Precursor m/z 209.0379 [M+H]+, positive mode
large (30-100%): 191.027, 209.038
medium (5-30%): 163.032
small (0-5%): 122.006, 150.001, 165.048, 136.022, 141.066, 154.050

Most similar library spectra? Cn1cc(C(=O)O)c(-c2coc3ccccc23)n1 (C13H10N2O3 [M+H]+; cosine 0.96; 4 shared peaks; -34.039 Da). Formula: C9H8N2O2S. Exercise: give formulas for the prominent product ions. 191.027 C9H7N2OS+, 165.048 C8H9N2S+, 163.032 C8H7N2S+. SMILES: Cc1nc(-c2c[nH]c(C(=O)O)c2)cs1. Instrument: Orbitrap ID-X. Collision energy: NCE 30.
